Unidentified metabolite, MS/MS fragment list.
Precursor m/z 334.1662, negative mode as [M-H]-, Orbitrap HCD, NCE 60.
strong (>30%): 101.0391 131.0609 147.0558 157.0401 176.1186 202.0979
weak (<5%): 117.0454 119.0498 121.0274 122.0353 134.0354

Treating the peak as [M-H]- leaves a neutral of 334.1662 + 1.0073 = 335.1735 Da.
We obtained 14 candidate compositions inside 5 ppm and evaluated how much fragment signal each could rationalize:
C14H21F4N5 +0.5 ppm, 46%
C18H25NO5 +0.6 ppm, 19%
C19H21N5O -3.4 ppm, 100%
C11H23ClFN9 -4.2 ppm, 60%
C13H25F4NO4 +4.5 ppm, 21%
Of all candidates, C19H21N5O explains the product ions best (-3.4 ppm, RDBE 12).
Observed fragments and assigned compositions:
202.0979 C11H12N3O-, loss of C8H8N2
176.1186 C10H14N3-, loss of C9H6N2O
157.0401 C9H5N2O-, loss of C10H15N3
131.0609 C8H7N2-, loss of C11H13N3O
121.0274 C5H3N3O-, loss of C14H17N2
Structural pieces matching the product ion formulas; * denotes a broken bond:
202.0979 *C(=O)Nc1cc(C2CC3CCC2C3)[nH]n1
176.1186 *Nc1cc(C2CC3CCC2C3)[nH]n1
157.0401 *C(=O)Cc1[nH]nc2ccccc12
131.0609 *Cc1[nH]nc2ccccc12
Verdict: O=C(Cc1[nH]nc2ccccc12)Nc1cc(C2CC3CCC2C3)[nH]n1 (formula C19H21N5O).
